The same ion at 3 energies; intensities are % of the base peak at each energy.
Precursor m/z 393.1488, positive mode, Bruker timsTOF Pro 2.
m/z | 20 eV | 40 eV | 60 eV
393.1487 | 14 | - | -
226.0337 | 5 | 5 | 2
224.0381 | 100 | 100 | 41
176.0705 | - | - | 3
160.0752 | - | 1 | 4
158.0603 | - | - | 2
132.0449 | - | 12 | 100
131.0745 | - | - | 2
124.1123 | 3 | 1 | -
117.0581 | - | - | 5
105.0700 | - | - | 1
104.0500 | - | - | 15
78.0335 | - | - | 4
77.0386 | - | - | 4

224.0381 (C10H10NO3S+) rules the low-energy spectrum, and 132.0449 (C8H6NO+) rules the high-energy one.
Adduct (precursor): [M+H]+. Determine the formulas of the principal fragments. 224.0381 C10H10NO3S+; 132.0449 C8H6NO+; 104.0500 C7H6N+. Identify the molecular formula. C19H24N2O5S. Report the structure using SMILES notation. O=C(O)C1CC2CCCCC2N1C(=O)c1ccc(N2CCCS2(=O)=O)cc1.
